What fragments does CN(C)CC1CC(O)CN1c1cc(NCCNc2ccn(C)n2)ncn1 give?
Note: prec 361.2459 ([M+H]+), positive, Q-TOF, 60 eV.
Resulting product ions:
124.087; 0.82 [C6H10N3+] / 135.067; 0.16 [C6H7N4+] / 148.087; 0.15 [C8H10N3+] / 149.083; 0.30 [C7H9N4+] / 161.083; 0.21 [C8H9N4+] / 166.098; 0.74 [C8H12N3O+] / 175.099; 0.20 [C9H11N4+] / 191.105; 0.18 / 193.109; 1.00 [C9H13N4O+] / 201.114; 0.15 [C11H13N4+] / 219.124; 0.30 [C11H15N4O+]
